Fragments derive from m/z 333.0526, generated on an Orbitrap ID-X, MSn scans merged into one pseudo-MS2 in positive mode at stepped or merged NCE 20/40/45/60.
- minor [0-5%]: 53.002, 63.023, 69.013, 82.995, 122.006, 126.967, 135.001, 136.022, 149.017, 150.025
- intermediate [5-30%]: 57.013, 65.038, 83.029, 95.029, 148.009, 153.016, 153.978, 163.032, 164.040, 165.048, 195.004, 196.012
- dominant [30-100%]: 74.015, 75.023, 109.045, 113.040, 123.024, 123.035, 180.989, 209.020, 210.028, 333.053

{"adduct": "[M+H]+", "neutral_mass": "332.0453", "precursor_ion": "C16H14FN2OS2+", "formula": "C16H13FN2OS2", "rdbe": "11", "smiles": "CCc1cc2c(SCC(=O)c3ccc(F)cc3)ncnc2s1"}
